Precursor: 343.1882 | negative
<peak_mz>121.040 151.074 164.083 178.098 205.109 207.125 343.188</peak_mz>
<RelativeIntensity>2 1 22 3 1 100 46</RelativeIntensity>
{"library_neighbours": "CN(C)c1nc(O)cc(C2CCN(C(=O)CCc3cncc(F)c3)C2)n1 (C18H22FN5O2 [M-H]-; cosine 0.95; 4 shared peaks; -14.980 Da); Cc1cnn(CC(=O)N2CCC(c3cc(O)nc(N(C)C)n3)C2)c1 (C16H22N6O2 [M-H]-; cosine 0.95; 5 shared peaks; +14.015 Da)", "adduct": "[M-H]-", "formula": "C17H24N6O2", "precursor_ion": "C17H23N6O2-", "fragments": "207.125 C10H15N4O-, 164.083 C8H10N3O-", "groups": "amide, pyrrolidine, pyrazole, pyrimidine", "smiles": "Cc1c(CC(=O)N2CCC(c3cc(O)nc(N(C)C)n3)C2)cnn1C", "instrument": "Bruker timsTOF Pro 2", "collision_energy": "stepped 20/40/60 eV", "ccs": "193.6"}
